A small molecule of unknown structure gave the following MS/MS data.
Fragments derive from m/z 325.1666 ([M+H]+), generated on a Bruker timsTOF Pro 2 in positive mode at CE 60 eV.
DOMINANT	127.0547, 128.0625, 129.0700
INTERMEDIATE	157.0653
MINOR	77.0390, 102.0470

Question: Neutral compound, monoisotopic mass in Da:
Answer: 324.1586
Question: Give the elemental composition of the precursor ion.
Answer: C18H21N4O2+
Question: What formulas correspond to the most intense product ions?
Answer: 129.0700 C10H9+, 128.0625 C10H8+, 127.0547 C10H7+
Question: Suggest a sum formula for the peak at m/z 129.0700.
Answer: C10H9+
Question: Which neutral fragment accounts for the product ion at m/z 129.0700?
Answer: C8H12N4O2
Question: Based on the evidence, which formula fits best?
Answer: C18H20N4O2
Question: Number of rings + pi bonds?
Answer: 11
Question: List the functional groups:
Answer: amide; benzene ring; piperidine
Question: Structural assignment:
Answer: c12ccc(C(=O)N3CCCCC3c3nc(=O)[nH][nH]3)cc1CCC=C2
Question: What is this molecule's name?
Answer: 5-[1-(7,8-dihydronaphthalene-2-carbonyl)piperidin-2-yl]-2,3-dihydro-1H-1,2,4-triazol-3-one
